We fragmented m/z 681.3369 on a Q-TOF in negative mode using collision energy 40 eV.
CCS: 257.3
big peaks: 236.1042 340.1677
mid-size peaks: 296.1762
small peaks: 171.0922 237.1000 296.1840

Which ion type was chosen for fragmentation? [2M-H]-. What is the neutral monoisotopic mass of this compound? 341.1739. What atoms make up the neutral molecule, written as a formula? C19H23N3O3. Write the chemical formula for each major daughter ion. 340.1677 C19H22N3O3-; 296.1762 C18H22N3O-; 236.1042 C11H14N3O3-. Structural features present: carboxylic acid, amide, benzene ring, piperidine, pyrazole. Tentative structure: CC1CCC(C(=O)O)CN1C(=O)c1ccn(CCc2ccccc2)n1.
